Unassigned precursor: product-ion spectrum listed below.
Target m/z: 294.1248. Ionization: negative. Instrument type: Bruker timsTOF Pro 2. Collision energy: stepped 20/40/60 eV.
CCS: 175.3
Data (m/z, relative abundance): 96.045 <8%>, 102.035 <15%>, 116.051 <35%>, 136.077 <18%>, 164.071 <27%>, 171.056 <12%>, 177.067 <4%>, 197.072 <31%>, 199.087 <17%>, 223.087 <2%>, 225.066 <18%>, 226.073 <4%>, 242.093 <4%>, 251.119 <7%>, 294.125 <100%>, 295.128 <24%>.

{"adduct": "[M-H]-", "formula": "C17H17N3O2", "groups": "amide; lactam; nitrile; benzene ring; alkyne", "smiles": "CC#CCNC(=O)C1CCC(=O)N1Cc1cccc(C#N)c1"}
